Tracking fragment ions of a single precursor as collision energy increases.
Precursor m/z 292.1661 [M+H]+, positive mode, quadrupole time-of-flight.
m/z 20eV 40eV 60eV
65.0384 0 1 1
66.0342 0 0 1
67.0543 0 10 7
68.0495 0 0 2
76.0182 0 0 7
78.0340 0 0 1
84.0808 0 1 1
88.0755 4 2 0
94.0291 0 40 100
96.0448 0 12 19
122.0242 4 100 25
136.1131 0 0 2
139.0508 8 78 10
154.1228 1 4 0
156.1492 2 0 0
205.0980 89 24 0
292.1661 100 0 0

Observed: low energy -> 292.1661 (C15H22N3O3+) base peak; high energy -> 94.0291 (C5H4NO+) base peak.
{"fragments": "205.0980 C11H13N2O2+; 139.0508 C6H7N2O2+; 122.0242 C6H4NO2+; 96.0448 C5H6NO+; 94.0291 C5H4NO+", "formula": "C15H21N3O3", "name": "5-hydroxy-N-[(1R,2S)-2-(3-hydroxypyrrolidin-1-yl)cyclopentyl]pyridine-3-carboxamide", "smiles": "O=C(NC1CCCC1N1CCC(O)C1)c1cncc(O)c1"}
